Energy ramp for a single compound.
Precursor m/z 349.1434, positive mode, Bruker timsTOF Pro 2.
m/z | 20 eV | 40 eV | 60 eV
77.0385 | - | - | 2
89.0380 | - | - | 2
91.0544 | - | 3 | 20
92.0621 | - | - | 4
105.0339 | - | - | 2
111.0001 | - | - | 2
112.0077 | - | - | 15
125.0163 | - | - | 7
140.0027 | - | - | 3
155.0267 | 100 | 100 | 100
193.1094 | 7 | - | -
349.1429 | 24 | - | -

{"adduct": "[M+H]+", "fragments": "155.0267 C8H8ClO+; 112.0077 C6H5Cl+; 91.0544 C7H7+", "formula": "C17H21ClN4O2", "smiles": "COc1ccc(CN2CCN(c3nccc(OC)n3)CC2)c(Cl)c1", "name": "2-{4-[(2-chloro-4-methoxyphenyl)methyl]piperazin-1-yl}-4-methoxypyrimidine"}
